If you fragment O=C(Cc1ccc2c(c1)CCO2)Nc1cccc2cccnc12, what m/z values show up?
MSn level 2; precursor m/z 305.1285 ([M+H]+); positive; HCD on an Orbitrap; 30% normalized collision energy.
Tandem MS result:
* 133.0647,73 <C9H9O+>
* 145.0759,100 <C9H9N2+>
* 287.1190,11 <C19H15N2O+>
* 305.1296,7 <C19H17N2O2+>
